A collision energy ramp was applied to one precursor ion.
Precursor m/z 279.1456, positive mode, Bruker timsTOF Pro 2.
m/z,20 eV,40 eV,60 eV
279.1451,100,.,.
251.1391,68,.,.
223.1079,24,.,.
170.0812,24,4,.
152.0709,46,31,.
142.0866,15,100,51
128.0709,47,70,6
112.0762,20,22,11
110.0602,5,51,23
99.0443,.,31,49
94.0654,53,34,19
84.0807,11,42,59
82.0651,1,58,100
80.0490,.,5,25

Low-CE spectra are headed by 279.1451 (C13H19N4O3+); high-CE spectra are headed by 82.0651 (C5H8N+).
{"adduct": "[M+H]+", "fragments": "170.0812 C8H12NO3+; 152.0709 C8H10NO2+; 142.0866 C7H12NO2+; 128.0709 C6H10NO2+; 112.0762 C6H10NO+; 110.0602 C6H8NO+; 99.0443 C5H7O2+; 94.0654 C6H8N+", "formula": "C13H18N4O3", "smiles": "O=C(O)C1CCCN(C(=O)Cn2cc(C3CC3)nn2)C1", "name": "1-[2-(4-cyclopropyl-1H-1,2,3-triazol-1-yl)acetyl]piperidine-3-carboxylic acid"}
